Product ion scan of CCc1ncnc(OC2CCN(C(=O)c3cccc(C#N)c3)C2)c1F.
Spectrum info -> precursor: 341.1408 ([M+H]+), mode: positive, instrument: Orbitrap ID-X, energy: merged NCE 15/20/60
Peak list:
# over 30%
130.0290, 143.0615, 199.0867
# 5 to 30%
120.0449, 130.0400, 341.1410
# up to 5%
95.0607, 116.0511
